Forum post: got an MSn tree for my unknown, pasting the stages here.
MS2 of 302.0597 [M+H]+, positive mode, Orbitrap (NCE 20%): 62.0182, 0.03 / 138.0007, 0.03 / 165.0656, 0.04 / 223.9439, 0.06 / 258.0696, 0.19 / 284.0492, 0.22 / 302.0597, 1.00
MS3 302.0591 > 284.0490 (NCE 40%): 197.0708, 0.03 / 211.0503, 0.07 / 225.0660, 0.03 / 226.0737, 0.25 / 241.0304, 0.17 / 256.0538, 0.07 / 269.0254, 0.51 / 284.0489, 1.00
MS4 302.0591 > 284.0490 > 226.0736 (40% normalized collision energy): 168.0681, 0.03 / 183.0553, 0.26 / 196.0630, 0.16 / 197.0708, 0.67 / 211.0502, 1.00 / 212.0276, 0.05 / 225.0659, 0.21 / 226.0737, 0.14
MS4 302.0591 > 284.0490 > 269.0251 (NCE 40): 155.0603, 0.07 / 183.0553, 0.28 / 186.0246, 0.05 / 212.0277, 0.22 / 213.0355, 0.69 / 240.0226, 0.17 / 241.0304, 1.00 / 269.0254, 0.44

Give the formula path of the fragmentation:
C14H12N3O3S+ -(H2O)-> C14H10N3O2S+ -(CH3)-> C13H7N3O2S+
Anyone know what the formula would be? C14H11N3O3S. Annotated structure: COc1ccc2nc(Sc3ncccc3C(=O)O)[nH]c2c1.
